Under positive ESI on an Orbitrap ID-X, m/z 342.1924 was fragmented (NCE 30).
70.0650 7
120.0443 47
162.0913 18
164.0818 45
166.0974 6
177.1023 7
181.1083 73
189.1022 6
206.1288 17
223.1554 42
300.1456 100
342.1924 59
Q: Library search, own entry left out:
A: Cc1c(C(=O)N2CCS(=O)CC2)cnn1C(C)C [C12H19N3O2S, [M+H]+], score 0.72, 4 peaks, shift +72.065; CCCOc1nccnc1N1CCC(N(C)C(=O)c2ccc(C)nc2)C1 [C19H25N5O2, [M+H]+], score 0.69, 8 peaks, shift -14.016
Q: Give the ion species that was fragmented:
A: [M+H]+
Q: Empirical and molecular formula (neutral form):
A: C18H23N5O2
Q: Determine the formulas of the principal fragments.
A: 300.1456 C15H18N5O2+; 181.1083 C8H13N4O+; 120.0443 C7H6NO+
Q: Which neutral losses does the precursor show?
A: C3H6 (propene) to 300.1456
Q: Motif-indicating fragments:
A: 70.0650 = pyrrolinium (proline/pyrrolidine immonium)
Q: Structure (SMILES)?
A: CCCOc1nccnc1N1CCC(NC(=O)Cc2cccnc2)C1
Q: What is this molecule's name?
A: N-[1-(3-PROPOXYPYRAZIN-2-YL)PYRROLIDIN-3-YL]-2-(PYRIDIN-3-YL)ACETAMIDE
